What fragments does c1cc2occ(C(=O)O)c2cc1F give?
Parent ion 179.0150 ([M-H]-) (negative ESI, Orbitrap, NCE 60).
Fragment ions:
strong (>30%): 41.003 65.003 115.018 135.025
medium (5-30%): 49.008 87.023 89.003 95.030 151.019
weak (<5%): 73.008 107.030
